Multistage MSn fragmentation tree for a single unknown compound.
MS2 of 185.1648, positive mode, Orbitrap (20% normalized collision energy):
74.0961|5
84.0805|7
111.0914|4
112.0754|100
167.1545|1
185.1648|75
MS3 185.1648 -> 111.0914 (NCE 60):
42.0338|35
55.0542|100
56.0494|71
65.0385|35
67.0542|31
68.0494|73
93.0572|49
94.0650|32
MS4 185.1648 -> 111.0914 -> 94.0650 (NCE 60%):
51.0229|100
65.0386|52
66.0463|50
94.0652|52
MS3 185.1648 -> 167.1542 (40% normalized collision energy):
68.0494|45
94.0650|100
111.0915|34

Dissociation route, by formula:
C10H21N2O+ -(C4H10O)-> C6H11N2+ -(H3N)-> C6H8N+
C10H21N2O+ -(H2O)-> C10H19N2+
adduct: [M+H]+
formula: C10H20N2O
smiles: CCC(C)NC(=O)C1CCNCC1
name: N-(Sec-butyl)piperidine-4-carboxamide
